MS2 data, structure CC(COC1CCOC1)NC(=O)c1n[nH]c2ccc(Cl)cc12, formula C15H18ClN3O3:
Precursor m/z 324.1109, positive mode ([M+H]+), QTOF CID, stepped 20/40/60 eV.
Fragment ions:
71.0494	40	C4H7O+
115.0300	28
116.0380	33
123.0005	93
123.9958	224
142.0407	28	C8H4N3+
143.0481	54
151.0065	77	C7H4ClN2+
178.0173	637	C8H5ClN3+
179.0014	701	C8H4ClN2O+
236.0587	999	C11H11ClN3O+
254.0689	112	C11H13ClN3O2+
324.1106	162	C15H19ClN3O3+
